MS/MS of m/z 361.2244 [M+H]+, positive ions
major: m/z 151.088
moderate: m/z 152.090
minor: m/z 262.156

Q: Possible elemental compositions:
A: C12H28N10OS (+0.8 ppm), C19H28N4O3 (+2.7 ppm), C18H32O7 (+6.4 ppm); 28 CHNOPSFCl formulas within 10 ppm
Q: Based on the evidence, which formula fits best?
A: C19H28N4O3
Q: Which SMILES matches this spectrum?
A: CC(C)c1cc(C(=O)N2C(C(=O)N3CCCC3)CC3OCCC32)n(C)n1
Q: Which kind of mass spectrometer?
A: Bruker timsTOF Pro 2
Q: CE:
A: 40 eV
